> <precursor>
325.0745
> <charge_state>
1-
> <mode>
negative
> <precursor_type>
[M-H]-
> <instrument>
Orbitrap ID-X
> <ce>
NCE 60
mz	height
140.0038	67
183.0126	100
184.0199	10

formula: C18H15ClN2O2
fragments: 140.0038 C7H5ClO-
rdbe: 12
groups: amide; methoxy; benzene ring; pyridine; aryl chloride
smiles: COc1ccc(Cl)cc1CC(=O)Nc1cncc2ccccc12
